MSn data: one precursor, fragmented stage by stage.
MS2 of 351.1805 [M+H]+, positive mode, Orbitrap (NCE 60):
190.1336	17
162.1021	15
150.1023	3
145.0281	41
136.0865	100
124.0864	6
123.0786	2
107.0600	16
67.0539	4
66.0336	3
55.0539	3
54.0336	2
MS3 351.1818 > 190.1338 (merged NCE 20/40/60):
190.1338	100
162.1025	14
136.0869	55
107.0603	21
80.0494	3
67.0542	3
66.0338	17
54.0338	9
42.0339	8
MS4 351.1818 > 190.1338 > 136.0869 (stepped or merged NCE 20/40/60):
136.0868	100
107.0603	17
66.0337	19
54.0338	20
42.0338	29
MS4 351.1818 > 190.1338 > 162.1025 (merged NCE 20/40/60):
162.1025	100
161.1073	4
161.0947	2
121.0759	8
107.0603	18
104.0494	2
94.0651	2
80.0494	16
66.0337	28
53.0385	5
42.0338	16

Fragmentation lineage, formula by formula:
C20H23N4O2+ -(C9H7NO2)-> C11H16N3+ -(C4H6)-> C7H10N3+
C20H23N4O2+ -(C9H7NO2)-> C11H16N3+ -(C2H4)-> C9H12N3+
formula: C20H22N4O2
smiles: Cc1cc(N2CCC(NC(=O)c3cc4ccccc4o3)CC2)nc(C)n1
